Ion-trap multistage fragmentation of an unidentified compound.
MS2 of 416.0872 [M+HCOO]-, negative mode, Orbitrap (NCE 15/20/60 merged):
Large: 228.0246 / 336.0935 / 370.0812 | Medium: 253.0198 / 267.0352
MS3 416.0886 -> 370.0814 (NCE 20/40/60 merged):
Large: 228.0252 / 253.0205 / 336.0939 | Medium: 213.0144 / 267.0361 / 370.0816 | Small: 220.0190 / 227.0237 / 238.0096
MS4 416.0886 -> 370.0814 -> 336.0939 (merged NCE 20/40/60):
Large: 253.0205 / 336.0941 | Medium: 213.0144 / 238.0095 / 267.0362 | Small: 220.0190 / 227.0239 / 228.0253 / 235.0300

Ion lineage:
C15H16F6N3O2S- -(CH2O2)-> C14H14F6N3S- -(H2S)-> C14H12F6N3-
FORMULA	C14H15F6N3S
SMILES	FC(F)(F)c1cc(NC(=S)NCC2CCCN2)cc(C(F)(F)F)c1
